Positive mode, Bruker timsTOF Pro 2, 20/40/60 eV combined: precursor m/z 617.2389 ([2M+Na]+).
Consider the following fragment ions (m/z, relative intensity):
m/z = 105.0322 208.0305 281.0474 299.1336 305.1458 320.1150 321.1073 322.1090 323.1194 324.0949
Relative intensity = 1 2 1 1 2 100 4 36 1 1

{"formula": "C14H20ClN3O2", "groups": "secondary amine; urea; benzene ring; morpholine; aryl chloride", "smiles": "O=C(NCCc1cccc(Cl)c1)NCC1CNCCO1"}
